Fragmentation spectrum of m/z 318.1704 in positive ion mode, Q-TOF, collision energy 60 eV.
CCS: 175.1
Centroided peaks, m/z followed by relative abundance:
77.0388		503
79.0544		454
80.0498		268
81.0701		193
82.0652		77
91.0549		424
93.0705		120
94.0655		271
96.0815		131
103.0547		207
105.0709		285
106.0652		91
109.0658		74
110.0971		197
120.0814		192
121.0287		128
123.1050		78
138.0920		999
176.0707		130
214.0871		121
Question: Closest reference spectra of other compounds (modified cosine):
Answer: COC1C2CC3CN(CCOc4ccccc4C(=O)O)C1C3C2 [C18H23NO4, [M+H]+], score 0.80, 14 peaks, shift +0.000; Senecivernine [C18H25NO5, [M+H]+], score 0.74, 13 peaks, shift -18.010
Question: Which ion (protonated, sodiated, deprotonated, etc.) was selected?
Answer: [M+H]+
Question: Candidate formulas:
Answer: C18H23NO4 (+1.3 ppm), C13H26F3NO2S (-1.6 ppm), C8H21F2N7O4 (+2.6 ppm), C13H23F4NO3 (+5.4 ppm); 26 CHNOPSFCl formulas within 10 ppm
Question: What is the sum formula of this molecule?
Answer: C18H23NO4
Question: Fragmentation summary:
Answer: 138.0920 C8H12NO+, 110.0971 C7H12N+, 105.0709 C8H9+, 103.0547 C8H7+, 91.0549 C7H7+, 81.0701 C6H9+, 79.0544 C6H7+, 77.0388 C6H5+
Question: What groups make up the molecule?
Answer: carboxylic acid; methoxy; tertiary amine; benzene ring; pyrrolidine
Question: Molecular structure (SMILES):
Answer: COC1C2CC3CN(CCOc4cccc(C(=O)O)c4)C1C3C2
